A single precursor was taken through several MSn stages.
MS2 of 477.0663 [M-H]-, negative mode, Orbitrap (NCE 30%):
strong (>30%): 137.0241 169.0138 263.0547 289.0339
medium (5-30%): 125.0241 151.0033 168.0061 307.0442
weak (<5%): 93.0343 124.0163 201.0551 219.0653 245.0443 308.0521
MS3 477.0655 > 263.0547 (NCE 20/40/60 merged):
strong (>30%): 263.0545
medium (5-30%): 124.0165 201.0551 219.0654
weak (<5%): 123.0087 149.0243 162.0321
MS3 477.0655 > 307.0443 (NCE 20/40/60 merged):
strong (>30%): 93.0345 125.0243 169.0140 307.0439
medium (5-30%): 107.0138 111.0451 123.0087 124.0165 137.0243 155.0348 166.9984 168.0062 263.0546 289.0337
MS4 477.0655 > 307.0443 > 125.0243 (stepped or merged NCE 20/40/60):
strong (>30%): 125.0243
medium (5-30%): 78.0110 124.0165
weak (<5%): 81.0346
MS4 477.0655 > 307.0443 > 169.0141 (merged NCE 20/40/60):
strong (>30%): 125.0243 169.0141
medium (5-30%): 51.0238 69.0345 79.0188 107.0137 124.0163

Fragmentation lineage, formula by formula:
C21H17O13- -(C8H6O7)-> C13H11O6-
C21H17O13- -(C7H6O5)-> C14H11O8- -(C8H6O5)-> C6H5O3-
C21H17O13- -(C7H6O5)-> C14H11O8- -(C7H6O3)-> C7H5O5-
So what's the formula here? C21H18O13. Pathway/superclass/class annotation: Shikimates and Phenylpropanoids / Phenolic acids (C6-C1) / Gallotannins. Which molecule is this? 3,5-Di-O-galloylshikimic acid. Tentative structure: O=C(O)C1=CC(OC(=O)c2cc(O)c(O)c(O)c2)C(O)C(OC(=O)c2cc(O)c(O)c(O)c2)C1. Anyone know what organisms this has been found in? Castanopsis sieboldii, Castanopsis cuspidata.
